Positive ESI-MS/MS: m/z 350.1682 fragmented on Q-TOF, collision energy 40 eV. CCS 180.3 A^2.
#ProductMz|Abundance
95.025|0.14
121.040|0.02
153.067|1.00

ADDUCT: [M+H]+
FORMULA: C18H21F2N3O2
RDBE: 9
GROUPS: amide, methoxy, benzene ring, pyrrolidine, pyrazole, aryl fluoride
SMILES: c1c(CC2CCN(C(=O)c3ccn(CCOC)n3)C2)ccc(F)c1F
